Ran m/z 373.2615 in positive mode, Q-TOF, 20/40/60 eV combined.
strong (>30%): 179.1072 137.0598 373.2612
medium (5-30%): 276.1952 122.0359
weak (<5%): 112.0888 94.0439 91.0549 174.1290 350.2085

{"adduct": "[M+H]+", "formula": "C21H32N4O2", "smiles": "CCCOc1cc(CN2CCCC(Cn3nc(C)nc3C)C2)ccc1OC"}
